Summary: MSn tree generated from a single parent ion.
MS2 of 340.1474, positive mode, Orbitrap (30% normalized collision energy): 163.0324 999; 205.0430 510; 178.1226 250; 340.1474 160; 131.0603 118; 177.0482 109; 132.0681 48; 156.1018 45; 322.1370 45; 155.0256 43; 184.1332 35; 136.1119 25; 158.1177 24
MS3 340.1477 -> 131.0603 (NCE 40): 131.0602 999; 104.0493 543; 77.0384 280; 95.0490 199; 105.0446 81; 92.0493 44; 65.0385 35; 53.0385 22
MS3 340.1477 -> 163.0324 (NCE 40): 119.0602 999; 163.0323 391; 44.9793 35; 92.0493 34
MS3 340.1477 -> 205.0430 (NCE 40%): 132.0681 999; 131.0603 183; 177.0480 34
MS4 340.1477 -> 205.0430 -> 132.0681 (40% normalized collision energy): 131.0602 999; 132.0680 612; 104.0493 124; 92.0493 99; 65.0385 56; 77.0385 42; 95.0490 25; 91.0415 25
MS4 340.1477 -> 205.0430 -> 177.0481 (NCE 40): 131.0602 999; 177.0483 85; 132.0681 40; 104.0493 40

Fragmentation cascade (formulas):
C19H22N3OS+ -(C11H15NOS)-> C8H7N2+
C19H22N3OS+ -(C11H15NO)-> C8H7N2S+
C19H22N3OS+ -(C9H13N)-> C10H9N2OS+ -(C2HOS)-> C8H8N2+
C19H22N3OS+ -(C9H13N)-> C10H9N2OS+ -(CO)-> C9H9N2S+
How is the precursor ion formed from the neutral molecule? [M+H]+
Molecular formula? C19H21N3OS
Molecular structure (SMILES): Cc1cc(C)c(NC(=O)CSCc2nc3ccccc3[nH]2)c(C)c1
